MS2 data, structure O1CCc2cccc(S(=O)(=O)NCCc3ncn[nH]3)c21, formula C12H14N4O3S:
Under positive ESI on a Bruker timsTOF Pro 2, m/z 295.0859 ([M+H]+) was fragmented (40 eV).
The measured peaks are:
major, >30%: 91.055, 119.050 | moderate, 5-30%: 83.048, 96.056, 135.044, 167.016, 175.029, 183.011
